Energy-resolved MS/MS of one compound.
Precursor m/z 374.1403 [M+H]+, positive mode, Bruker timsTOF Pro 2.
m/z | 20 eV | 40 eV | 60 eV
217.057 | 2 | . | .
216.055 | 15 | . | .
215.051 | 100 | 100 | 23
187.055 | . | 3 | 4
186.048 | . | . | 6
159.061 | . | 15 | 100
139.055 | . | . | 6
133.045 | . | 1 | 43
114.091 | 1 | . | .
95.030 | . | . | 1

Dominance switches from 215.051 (C13H8FO2+) to 159.061 (C11H8F+) across the collision energy range.
Question: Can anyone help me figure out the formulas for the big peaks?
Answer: 215.051 C13H8FO2+; 159.061 C11H8F+
Question: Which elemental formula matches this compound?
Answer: C20H20FNO5
Question: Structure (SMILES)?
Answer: O=C(O)CN(C(=O)c1ccc(Oc2cccc(F)c2)cc1)C1CCOCC1
